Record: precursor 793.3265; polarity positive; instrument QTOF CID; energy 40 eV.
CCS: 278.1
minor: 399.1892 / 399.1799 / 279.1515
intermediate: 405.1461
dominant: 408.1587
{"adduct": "[2M+Na]+", "formula": "C22H24FNO4"}
